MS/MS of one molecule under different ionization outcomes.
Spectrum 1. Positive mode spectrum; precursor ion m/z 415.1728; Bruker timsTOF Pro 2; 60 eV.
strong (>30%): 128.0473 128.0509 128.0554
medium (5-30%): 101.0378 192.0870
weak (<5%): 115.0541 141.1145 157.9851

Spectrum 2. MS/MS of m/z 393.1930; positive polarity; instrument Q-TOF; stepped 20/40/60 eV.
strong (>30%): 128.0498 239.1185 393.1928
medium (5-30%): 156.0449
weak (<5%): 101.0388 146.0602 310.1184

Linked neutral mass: 392.1836 from 415.1728 as [M+Na]+; 392.1857 from 393.1930 as [M+H]+
- Assigned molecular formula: C22H24N4O3
- Main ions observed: from the [M+Na]+ precursor, 192.0870 C8H13N2NaO2+; 128.0509 C9H6N+
- Best-matching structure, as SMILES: n1nc(C2CCCCN2C(=O)c2ccc3ccccc3n2)oc1C1CCOCC1
